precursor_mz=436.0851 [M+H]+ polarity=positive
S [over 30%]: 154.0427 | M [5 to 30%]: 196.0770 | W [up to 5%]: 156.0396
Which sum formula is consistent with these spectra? C18H18ClN5O4S. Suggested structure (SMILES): Cn1c(=O)[nH]c(=O)c2cc(S(=O)(=O)N3CCN(c4cccc(Cl)c4)CC3)cnc21. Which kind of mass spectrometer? Bruker timsTOF Pro 2. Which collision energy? 40 eV. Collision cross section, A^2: 203.6.
